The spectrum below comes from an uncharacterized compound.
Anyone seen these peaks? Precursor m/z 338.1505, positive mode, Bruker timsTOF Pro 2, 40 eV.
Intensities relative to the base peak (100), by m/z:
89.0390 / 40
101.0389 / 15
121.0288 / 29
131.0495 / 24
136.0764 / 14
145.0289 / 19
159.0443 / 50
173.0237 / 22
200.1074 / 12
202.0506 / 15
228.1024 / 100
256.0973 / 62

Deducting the [M+H]+ adduct from the precursor gives 338.1505 - 1.0073 = 337.1432 Da.
Got 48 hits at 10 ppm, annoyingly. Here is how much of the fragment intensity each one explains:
C12H19N9OS -0.3 ppm, 100%
C19H19N3O3 +1.7 ppm, 100%
C14H20ClN7O +4.3 ppm, 100%
C13H20N7O2P +4.8 ppm, 100%
C12H16FN9O2 +6.3 ppm, 100%
Tie-break: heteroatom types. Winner C19H19N3O3 (+1.7 ppm, RDBE 12); runner-up C12H19N9OS needs more element kinds.
Can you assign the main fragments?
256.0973 C15H14NO3+, loss of C4H6N2
228.1024 C14H14NO2+, loss of C5H6N2O
202.0506 C11H8NO3+, loss of C8H12N2
173.0237 C10H5O3+, loss of C9H15N3
145.0289 C9H5O2+, loss of C10H15N3O
131.0495 C9H7O+, loss of C10H13N3O2
101.0389 C8H5+, loss of C11H15N3O3
Candidate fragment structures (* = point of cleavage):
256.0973 *C1CCCN(C(=O)c2cc(=O)c3ccccc3o2)C1
173.0237 *C(=O)c1cc(=O)c2ccccc2o1
145.0289 *c1cc(=O)c2ccccc2o1
Formula C19H19N3O3 - structure C(=O)(c1cc(=O)c2ccccc2o1)N1CCCC(n2cc(C)cn2)C1.
